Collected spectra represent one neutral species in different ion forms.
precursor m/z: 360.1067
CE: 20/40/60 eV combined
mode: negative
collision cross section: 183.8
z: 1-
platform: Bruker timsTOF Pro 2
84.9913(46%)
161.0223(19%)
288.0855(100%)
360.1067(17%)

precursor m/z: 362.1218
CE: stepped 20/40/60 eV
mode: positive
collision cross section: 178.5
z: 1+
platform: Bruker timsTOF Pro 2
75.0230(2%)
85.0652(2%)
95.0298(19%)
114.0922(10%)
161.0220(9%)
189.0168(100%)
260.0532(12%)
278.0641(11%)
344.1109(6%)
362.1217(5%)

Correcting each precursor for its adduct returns 361.1140 from 360.1067 as [M-H]-; 361.1145 from 362.1218 as [M+H]+.
FORMULA	C16H18F3NO5
FRAGMENTS	from the [M+H]+ precursor, 278.0641 C11H11F3NO4+; 260.0532 C11H9F3NO3+; 189.0168 C8H4F3O2+; 161.0220 C7H4F3O+; 114.0922 C6H12NO+
NAME	3-[N-(oxan-4-yl)-1-[4-(trifluoromethoxy)phenyl]formamido]propanoic acid
SMILES	O(c1ccc(C(=O)N(CCC(=O)O)C2CCOCC2)cc1)C(F)(F)F
